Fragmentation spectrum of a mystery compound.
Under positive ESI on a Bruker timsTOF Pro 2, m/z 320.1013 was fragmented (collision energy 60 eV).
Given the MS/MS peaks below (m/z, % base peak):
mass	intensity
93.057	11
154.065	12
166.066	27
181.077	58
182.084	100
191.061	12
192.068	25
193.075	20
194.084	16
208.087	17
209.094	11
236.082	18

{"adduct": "[M+H]+", "formula": "C16H12F3N3O", "smiles": "O=C(CC(F)(F)F)Nc1ccc(-n2ncc3ccccc32)cc1"}
